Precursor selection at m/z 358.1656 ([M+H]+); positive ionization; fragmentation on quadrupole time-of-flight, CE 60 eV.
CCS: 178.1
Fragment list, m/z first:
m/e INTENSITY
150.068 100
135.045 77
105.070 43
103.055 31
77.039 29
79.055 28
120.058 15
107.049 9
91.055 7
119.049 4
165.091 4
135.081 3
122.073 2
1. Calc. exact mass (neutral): 357.1576
2. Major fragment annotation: 150.068 C9H10O2+, 135.045 C8H7O2+, 120.058 C8H8O+, 107.049 C7H7O+, 105.070 C8H9+, 103.055 C8H7+, 79.055 C6H7+, 77.039 C6H5+
3. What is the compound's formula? C20H23NO5
4. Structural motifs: carboxylic acid, amide, methoxy, benzene ring
5. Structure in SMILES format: c1(C(C)NC(=O)CCc2ccc(C(=O)O)cc2)cc(OC)ccc1OC
